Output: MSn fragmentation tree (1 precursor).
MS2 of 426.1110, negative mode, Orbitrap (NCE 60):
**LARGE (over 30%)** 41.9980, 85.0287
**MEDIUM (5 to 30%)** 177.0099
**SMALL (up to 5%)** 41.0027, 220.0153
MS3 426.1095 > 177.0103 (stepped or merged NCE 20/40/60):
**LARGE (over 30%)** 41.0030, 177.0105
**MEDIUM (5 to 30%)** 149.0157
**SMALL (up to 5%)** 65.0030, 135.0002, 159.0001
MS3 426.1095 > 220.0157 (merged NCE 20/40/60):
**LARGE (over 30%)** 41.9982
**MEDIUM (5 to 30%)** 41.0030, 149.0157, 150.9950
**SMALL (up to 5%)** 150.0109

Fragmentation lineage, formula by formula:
C23H21ClNO5- -(C13H15NO4)-> C10H6ClO-
C23H21ClNO5- -(C12H14O3)-> C11H7ClNO2-
Which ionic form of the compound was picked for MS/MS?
[M-H]-
State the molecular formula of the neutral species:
C23H22ClNO5
Inferred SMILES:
CC(C)(Oc1ccc(CCNC(=O)c2ccc(-c3ccc(Cl)cc3)o2)cc1)C(=O)O
